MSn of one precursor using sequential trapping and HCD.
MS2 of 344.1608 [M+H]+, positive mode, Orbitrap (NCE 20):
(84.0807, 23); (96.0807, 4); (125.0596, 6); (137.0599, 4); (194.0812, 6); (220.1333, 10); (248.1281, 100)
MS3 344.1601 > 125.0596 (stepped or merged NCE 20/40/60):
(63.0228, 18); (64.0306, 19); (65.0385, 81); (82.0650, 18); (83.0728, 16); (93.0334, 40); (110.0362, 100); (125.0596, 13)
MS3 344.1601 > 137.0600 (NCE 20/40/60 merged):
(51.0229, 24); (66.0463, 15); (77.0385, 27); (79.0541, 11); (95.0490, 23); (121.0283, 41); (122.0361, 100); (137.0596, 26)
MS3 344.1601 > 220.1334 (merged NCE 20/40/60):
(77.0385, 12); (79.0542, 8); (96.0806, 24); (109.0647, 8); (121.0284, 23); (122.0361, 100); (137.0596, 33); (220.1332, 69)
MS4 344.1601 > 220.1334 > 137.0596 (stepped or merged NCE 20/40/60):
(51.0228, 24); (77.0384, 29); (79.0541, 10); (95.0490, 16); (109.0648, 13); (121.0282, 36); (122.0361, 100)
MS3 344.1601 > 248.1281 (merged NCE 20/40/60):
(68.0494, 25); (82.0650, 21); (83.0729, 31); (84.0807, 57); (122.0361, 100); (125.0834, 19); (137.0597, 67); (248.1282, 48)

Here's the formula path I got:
C18H22N3O4+ -(C11H13N3O2)-> C7H9O2+
C18H22N3O4+ -(C10H13N3O2)-> C8H9O2+
C18H22N3O4+ -(C5H4N2O2)-> C13H18NO2+ -(C5H9N)-> C8H9O2+
C18H22N3O4+ -(C4H4N2O)-> C14H18NO3+
Elemental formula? C18H21N3O4
Can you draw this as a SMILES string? COc1ccccc1OCC(=O)N1CCCC(Oc2ncccn2)C1
